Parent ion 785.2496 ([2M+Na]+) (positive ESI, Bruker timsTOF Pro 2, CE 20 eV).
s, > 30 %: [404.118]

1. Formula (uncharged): C18H18F3N3O3
